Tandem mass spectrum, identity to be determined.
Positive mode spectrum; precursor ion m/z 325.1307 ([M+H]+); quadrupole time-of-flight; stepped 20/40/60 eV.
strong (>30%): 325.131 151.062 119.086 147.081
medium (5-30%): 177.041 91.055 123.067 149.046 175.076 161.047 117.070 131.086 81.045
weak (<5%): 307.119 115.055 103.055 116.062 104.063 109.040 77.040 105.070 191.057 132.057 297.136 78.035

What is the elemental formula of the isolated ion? C17H17N4O3+. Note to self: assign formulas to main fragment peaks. 151.062 C6H7N4O+, 147.081 C10H11O+, 119.086 C9H11+. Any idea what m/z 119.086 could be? C9H11+. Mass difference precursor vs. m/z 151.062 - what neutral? C11H10O2. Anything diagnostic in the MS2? 91.055 = benzyl/tropylium. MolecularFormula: C17H16N4O3. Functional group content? amide; benzene ring; furan. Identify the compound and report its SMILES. Cc1cc2c(cc1C)OC(C(=O)Nc1nnc(-c3ccoc3)[nH]1)C2.
